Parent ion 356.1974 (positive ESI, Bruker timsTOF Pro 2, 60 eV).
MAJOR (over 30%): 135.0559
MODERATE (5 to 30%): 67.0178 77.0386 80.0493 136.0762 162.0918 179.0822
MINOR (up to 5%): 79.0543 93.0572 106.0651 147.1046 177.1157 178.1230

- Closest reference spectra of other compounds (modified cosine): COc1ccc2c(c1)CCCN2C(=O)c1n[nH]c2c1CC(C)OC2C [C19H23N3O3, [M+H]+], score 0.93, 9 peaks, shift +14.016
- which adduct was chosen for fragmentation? [M+H]+
- Computed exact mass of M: 355.1896
- Elemental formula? C20H25N3O3
- Give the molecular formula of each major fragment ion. 179.0822 C9H11N2O2+; 135.0559 C7H7N2O+; 67.0178 C4H3O+
- Marker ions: 77.0386 = phenyl
- SMILES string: COc1ccc2c(c1)CCCCN2C(=O)c1n[nH]c2c1CC(C)OC2C
